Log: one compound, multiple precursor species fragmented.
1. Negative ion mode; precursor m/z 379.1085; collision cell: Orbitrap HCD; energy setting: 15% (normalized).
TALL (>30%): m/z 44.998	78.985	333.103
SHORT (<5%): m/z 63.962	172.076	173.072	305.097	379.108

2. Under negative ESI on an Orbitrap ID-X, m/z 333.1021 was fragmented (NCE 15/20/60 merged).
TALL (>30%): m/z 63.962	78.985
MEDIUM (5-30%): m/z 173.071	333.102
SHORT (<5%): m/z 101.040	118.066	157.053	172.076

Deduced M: 334.1103 from 379.1085 as [M+HCOO]-; 334.1094 from 333.1021 as [M-H]-.
FORMULA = C15H18N4O3S
FRAGMENTS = from the [M+HCOO]- precursor, 333.103 C15H17N4O3S-, 78.985 CH3O2S-
SMILES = CS(=O)(=O)C1CCN(C(=O)Cn2cc(-c3ccccc3)nn2)C1
